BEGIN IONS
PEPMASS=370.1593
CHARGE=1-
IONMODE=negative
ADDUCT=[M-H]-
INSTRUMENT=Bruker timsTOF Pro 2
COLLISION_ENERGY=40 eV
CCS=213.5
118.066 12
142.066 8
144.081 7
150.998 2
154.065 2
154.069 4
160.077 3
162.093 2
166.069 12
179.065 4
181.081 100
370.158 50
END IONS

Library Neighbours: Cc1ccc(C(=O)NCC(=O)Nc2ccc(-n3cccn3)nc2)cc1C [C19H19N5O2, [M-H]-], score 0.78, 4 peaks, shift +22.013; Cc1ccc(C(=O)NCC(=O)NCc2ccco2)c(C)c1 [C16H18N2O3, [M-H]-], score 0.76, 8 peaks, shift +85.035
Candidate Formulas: C20H25N3O2S (-0.5 ppm), C11H25N5O9 (+3.6 ppm), C21H26NO3P (+4.2 ppm); 68 CHNOPSFCl formulas within 10 ppm
Formula: C20H25N3O2S
Fragments: 181.081 C9H13N2S-, 166.069 C9H12NS-, 144.081 C10H10N-, 142.066 C10H8N-, 118.066 C8H8N-
Groups: alcohol, urea, benzene ring, pyrrolidine, thiazole
Smiles: C1(C)(C)CCc2nc(NC(=O)N3CC(O)CC3c3ccccc3)sc2C1
